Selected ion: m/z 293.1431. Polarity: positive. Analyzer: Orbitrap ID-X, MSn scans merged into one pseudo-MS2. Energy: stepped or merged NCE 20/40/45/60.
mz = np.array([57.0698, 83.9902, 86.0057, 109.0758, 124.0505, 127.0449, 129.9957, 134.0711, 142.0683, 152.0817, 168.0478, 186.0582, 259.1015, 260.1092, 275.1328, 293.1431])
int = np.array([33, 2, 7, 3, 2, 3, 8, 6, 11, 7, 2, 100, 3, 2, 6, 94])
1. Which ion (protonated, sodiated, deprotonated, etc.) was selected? [M+H]+
2. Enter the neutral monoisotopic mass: 292.1358
3. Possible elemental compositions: C14H20N4OS (+0.1 ppm), C14H26ClO2P (-0.2 ppm), C13H22ClFN2O2 (+1.5 ppm), C12H22FN2O3P (+2.1 ppm); 11 CHNOPSFCl formulas within 5 ppm
4. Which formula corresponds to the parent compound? C14H20N4OS
5. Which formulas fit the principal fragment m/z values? 275.1328 C14H19N4S+; 152.0817 C7H10N3O+; 142.0683 C7H12NS+; 86.0057 C3H4NS+; 57.0698 C4H9+
6. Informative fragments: 57.0698 = butyl cation
7. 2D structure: CCc1nn(C)cc1NC(=O)c1csc(C(C)(C)C)n1
8. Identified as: 2-tert-butyl-N-(3-ethyl-1-methyl-1H-pyrazol-4-yl)-1,3-thiazole-4-carboxamide
